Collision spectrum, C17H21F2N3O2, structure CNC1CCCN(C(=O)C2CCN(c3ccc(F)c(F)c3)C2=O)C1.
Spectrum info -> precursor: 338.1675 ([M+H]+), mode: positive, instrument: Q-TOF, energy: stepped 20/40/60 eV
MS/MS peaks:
<peaks>
338.168(1000)
307.126(135)
253.079(73)
224.052(325)
196.057(118)
168.062(51)
140.031(63)
115.124(272)
84.082(496)
</peaks>
Collision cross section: 178.4
